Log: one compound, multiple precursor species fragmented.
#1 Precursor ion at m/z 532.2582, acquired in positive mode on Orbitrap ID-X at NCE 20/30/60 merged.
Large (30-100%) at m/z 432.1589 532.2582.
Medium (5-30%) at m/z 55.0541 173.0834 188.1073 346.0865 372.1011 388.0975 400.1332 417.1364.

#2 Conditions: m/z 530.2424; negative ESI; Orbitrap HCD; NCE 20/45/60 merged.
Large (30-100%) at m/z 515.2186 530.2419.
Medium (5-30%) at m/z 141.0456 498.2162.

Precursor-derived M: 531.2509 from 532.2582 as [M+H]+; 531.2497 from 530.2424 as [M-H]-.
Deduce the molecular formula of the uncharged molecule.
C29H34ClN7O
What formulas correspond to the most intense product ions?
from the [M-H]- precursor, 515.2186 C28H30ClN7O-; 498.2162 C28H29ClN7-
What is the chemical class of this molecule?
Organoheterocyclic compounds > Piperidines > Phenylpiperidines
Compound:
HG-14-10-04
Identify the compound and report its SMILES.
COc1cc(N2CCC(N3CCN(C)CC3)CC2)ccc1Nc1ncc(Cl)c(-c2c[nH]c3ccccc23)n1
